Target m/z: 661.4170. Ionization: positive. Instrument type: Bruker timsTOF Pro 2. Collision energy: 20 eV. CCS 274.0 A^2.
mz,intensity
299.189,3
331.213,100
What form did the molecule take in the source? [2M+H]+. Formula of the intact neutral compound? C18H26N4O2. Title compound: 2-{6-[(2-ethyl-2-methoxybutyl)amino]pyridin-3-yl}-5,6-dimethyl-3,4-dihydropyrimidin-4-one. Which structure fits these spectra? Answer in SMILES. CCC(CC)(CNc1ccc(-c2nc(C)c(C)c(=O)[nH]2)cn1)OC.
